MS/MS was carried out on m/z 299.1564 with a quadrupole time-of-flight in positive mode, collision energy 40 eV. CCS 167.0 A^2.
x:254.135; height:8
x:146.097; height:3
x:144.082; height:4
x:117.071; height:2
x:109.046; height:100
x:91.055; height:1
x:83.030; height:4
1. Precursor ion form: [M+H]+
2. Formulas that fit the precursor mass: C9H22N4O7 (+0.9 ppm), C18H19FN2O (+3.3 ppm), C18H22N2S (-4.2 ppm); 27 CHNOPSFCl formulas within 10 ppm
3. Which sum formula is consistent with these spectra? C18H19FN2O
4. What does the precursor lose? CH3NO (formamide (or NH3 + CO)) to 254.135
5. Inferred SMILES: NC(=O)C1(c2ccccc2)CCN(Cc2ccccc2F)C1
